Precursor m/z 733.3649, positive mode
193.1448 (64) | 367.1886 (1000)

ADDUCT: [2M+H]+
NEUTRAL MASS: 366.1804
FORMULA: C19H22N6O2
FRAGMENTS: 367.1886 C19H23N6O2+, 193.1448 C10H17N4+
GROUPS: amide; furan; pyrazole
SMILES: n12c(nnc1C1CCCC1)CN(C(=O)c1cc(-c3ccc(C)o3)n[nH]1)CC2
INSTRUMENT: Bruker timsTOF Pro 2
COLLISION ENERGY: stepped 20/40/60 eV
